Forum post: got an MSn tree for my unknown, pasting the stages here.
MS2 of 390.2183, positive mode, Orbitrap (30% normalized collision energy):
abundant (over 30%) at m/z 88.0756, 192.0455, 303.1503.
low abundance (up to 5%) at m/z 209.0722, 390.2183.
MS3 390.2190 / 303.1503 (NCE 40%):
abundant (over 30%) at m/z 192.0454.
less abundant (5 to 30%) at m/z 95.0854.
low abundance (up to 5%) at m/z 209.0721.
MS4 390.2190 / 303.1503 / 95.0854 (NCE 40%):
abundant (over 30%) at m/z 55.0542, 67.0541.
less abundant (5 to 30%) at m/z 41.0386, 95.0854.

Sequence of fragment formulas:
C21H29FN3O3+, minus C4H9NO gives C17H20FN2O2+, minus C10H9FN2O2 gives C7H11+
Which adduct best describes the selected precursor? [M+H]+. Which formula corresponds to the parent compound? C21H28FN3O3. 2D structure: O=C1CCc2cc(C(=O)NCC3(N4CCOCC4)CCCCC3)c(F)cc2N1.
